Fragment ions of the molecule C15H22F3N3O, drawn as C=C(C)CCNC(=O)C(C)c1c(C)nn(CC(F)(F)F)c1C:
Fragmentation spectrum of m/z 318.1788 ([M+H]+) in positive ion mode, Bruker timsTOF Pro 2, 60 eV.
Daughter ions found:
80.050/16 | 81.058/16 | 94.065/12 | 96.081/15 | 107.061/9 | 121.076/18 | 122.084/23 | 123.092/12 | 124.037/36 | 130.047/24 | 135.092/50 | 150.053/79 | 164.069/9 | 165.082/21 | 185.089/20 | 205.095/100
Collision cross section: 176.0
